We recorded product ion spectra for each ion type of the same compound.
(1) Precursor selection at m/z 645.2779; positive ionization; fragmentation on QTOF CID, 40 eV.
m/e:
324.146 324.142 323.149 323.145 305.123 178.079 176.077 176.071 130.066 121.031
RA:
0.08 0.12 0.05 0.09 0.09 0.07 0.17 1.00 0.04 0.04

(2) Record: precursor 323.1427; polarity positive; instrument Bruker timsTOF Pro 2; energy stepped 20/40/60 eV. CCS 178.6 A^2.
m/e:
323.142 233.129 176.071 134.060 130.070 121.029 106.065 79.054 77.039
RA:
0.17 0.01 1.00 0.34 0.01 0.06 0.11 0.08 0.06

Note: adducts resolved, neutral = 322.1353 from 645.2779 as [2M+H]+; 322.1354 from 323.1427 as [M+H]+.
Give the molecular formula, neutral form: C16H22N2O3S. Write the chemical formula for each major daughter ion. from the [M+H]+ precursor, 176.071 C10H10NO2+; 134.060 C8H8NO+; 106.065 C7H8N+; 79.054 C6H7+; 77.039 C6H5+. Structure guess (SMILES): CC(=O)N(C)c1ccc(C(=O)N2CC(C)S(=O)C(C)C2)cc1.
